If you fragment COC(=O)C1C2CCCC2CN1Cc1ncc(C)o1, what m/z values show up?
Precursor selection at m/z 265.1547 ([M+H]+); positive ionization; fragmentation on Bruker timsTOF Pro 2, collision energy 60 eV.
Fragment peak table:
- Major [above 30% of base peak]: 96.0452 [C5H6NO+],110.0970 [C7H12N+],124.1130 [C8H14N+],154.1236 [C9H16NO+]
- Moderate [5-30%]: 67.0552 [C5H7+],77.0391 [C6H5+],79.0548 [C6H7+],80.0504 [C5H6N+],81.0575 [C5H7N+],81.0704 [C6H9+],82.0655 [C5H8N+],91.0547 [C7H7+],93.0708 [C7H9+],94.0655 [C6H8N+],95.0861 [C7H11+],122.0967 [C8H12N+]
- Minor [below 5%]: 68.0506 [C4H6N+],95.0737 [C6H9N+],108.0806 [C7H10N+],123.1054 [C8H13N+]
Ion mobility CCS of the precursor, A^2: 159.6
